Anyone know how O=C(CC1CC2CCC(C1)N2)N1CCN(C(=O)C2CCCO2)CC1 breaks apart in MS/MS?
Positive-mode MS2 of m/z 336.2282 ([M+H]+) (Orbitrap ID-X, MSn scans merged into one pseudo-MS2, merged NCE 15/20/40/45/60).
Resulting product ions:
67.0541; 7
71.0490; 31
79.0541; 7
81.0698; 8
87.0916; 13
91.0541; 4
93.0698; 13
96.0442; 5
107.0855; 6
109.0647; 6
109.1011; 10
110.0963; 4
124.1120; 6
135.0804; 4
152.0819; 9
152.1069; 51
185.1285; 8
319.2016; 10
336.2279; 100
